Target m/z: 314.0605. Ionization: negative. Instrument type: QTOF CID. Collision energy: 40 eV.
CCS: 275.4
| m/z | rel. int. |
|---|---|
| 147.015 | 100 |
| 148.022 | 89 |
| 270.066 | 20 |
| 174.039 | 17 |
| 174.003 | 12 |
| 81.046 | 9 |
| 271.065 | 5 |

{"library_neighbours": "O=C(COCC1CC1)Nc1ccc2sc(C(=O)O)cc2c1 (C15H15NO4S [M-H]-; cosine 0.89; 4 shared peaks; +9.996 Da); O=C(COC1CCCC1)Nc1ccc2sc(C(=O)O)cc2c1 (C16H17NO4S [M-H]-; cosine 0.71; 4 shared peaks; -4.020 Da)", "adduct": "[M-H]-", "formula": "C15H13N3O3S", "smiles": "c1(NC(=O)c2cnn(C)c2C)ccc2sc(C(=O)O)cc2c1", "name": "5-(1,5-dimethyl-1H-pyrazole-4-amido)-1-benzothiophene-2-carboxylic acid"}
